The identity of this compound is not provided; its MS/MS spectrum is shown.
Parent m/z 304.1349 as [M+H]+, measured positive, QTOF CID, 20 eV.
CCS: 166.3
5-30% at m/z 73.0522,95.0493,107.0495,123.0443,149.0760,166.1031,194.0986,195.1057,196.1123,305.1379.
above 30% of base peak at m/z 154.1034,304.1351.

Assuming [M+H]+, what neutral mass results? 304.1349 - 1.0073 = 303.1276 Da.
Of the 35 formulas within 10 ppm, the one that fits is C17H18FNO3 (+1.8 ppm, RDBE 9).
My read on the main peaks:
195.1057 C11H14FNO+, loss of C6H5O2
166.1031 C10H13FN+, loss of C7H6O3
154.1034 C9H13FN+, loss of C8H6O3
123.0443 C7H7O2+, loss of C10H12FNO
107.0495 C7H7O+, loss of C10H12FNO2
The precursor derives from N-[3-(3-fluorophenyl)propyl]-2-(2-hydroxyphenoxy)acetamide (C17H18FNO3), SMILES O=C(COc1ccccc1O)NCCCc1cccc(F)c1.
